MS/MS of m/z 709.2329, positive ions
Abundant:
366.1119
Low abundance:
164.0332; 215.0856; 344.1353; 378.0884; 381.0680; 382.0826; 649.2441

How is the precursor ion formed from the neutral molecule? [2M+Na]+. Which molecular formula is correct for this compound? C19H18FNO4. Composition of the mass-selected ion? C38H36F2N2NaO8+. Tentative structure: c1c(CNC(=O)C2(C(=O)O)CC2)ccc(Oc2ccc(F)cc2)c1C. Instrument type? Bruker timsTOF Pro 2. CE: stepped 20/40/60 eV. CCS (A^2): 255.4.
